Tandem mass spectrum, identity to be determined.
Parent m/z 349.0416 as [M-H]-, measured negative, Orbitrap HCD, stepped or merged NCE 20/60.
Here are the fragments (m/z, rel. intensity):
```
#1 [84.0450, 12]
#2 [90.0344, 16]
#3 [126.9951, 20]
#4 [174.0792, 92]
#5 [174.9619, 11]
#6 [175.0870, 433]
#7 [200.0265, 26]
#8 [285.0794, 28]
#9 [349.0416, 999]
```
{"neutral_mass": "350.0492", "precursor_ion": "C16H14ClN2O3S-", "fragments": "175.0870 C10H11N2O-; 174.0792 C10H10N2O-", "formula": "C16H15ClN2O3S", "rdbe": "10", "groups": "lactam; aniline nitrogen; sulfonamide; benzene ring; aryl chloride", "smiles": "O=C1CCCN1c1cccc(NS(=O)(=O)c2cccc(Cl)c2)c1"}
